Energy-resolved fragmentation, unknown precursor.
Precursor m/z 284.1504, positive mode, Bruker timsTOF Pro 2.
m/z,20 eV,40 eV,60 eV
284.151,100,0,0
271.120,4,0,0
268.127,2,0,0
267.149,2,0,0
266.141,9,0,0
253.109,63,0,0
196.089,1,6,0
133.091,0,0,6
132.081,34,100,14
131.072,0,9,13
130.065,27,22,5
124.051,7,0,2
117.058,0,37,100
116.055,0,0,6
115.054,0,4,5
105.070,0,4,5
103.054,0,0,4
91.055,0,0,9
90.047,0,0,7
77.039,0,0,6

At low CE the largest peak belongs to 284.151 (C15H18N5O+); by high CE, 117.058 (C8H7N+) is largest.
ADDUCT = [M+H]+
FRAGMENTS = 253.109 C14H13N4O+, 132.081 C9H10N+, 131.072 C9H9N+, 130.065 C9H8N+, 117.058 C8H7N+
FORMULA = C15H17N5O
SMILES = CNC(=O)c1ccc(NCc2ccc3c(c2)CNC3)nn1
